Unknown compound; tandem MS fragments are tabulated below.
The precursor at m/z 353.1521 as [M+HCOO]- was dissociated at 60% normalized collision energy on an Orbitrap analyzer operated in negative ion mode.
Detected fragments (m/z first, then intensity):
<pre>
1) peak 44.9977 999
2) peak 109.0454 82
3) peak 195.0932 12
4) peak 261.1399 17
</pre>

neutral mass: 308.1536
formula: C16H21FN2O3
smiles: C1(=O)C(O)CCCCN1CC(=O)NCc1ccc(C)c(F)c1
